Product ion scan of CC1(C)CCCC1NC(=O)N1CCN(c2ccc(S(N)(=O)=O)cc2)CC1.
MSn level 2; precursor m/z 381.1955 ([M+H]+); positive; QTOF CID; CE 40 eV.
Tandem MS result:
major: [242.0964	120.0811]
moderate: [240.0812	199.0541	177.1027	162.1155	161.1077	119.0733]
CCS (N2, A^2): 201.4
